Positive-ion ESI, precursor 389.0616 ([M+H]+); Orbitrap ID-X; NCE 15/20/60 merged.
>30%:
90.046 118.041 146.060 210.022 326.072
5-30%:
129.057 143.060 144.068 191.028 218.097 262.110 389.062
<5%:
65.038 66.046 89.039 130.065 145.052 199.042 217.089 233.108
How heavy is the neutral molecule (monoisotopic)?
388.0551
What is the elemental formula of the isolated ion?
C18H17N2O4S2+
Label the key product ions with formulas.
326.072 C17H14N2O3S+; 118.041 C8H6O+; 90.046 C7H6+
m/z 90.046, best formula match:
C7H6+
Neutral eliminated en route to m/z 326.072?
CH3OS
Anyone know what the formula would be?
C18H16N2O4S2
Equivalents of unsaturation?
12
Groups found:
amide; sulfonamide; benzene ring; pyridine
Molecular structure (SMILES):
C[S+]([O-])Cc1cccc(C(=O)NS(=O)(=O)c2cccc3ncccc23)c1
